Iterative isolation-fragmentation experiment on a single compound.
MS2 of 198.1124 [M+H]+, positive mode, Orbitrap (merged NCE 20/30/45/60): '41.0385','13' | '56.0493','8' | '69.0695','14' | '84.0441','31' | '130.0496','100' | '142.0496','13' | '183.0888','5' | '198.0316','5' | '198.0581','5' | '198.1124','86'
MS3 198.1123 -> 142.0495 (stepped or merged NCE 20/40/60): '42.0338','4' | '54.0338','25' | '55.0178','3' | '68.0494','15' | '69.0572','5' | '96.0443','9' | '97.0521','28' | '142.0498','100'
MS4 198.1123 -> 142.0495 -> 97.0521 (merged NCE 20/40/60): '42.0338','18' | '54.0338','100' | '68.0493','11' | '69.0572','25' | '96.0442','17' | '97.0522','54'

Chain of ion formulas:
C10H16NO3+ -(C4H8)-> C6H8NO3+ -(CHO2)-> C5H7NO+
Which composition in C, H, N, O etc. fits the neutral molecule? C10H15NO3. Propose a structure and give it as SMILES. O=C(O)C1CC(=O)N(C2CCCC2)C1.
